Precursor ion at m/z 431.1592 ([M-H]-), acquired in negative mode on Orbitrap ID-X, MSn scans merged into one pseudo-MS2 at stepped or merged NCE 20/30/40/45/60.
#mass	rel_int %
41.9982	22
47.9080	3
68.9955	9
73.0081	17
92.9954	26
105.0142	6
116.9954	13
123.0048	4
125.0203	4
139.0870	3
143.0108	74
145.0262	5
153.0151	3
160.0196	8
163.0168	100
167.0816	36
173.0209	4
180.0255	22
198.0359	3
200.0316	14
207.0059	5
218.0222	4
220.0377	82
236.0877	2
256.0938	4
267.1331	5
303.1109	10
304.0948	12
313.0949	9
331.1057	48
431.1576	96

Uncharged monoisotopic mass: 432.1672. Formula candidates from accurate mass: C17H31ClF2N2O4S (+0.8 ppm), C16H31F2N2O5PS (+1.3 ppm), C20H24F4N2O4 (-1.7 ppm); 95 CHNOPSFCl formulas within 5 ppm. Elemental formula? C20H24F4N2O4. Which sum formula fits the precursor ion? C20H23F4N2O4-. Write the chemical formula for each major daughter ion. 167.0816 C8H11N2O2-; 143.0108 C7H2F3-; 125.0203 C7H3F2-; 123.0048 C7HF2-; 105.0142 C7H2F-; 73.0081 C6H-; 68.9955 CF3-; 41.9982 CNO-. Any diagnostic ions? 41.9982 = cyanate. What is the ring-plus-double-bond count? 8. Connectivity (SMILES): FC(F)(F)c1cc(C(=O)CNC(=O)C2CCN(C(=O)OC(C)(C)C)CC2)ccc1F.
